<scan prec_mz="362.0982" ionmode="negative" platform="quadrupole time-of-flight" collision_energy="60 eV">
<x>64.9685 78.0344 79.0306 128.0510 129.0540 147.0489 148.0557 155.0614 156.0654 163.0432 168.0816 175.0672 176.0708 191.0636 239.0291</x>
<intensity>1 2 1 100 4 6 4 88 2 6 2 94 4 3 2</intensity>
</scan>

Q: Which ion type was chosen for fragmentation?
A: [M-H]-
Q: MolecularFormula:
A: C17H18FN3O3S
Q: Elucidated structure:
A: C#CC(NS(=O)(=O)c1ccc(-n2cc(C)cn2)c(F)c1)C1CCOC1
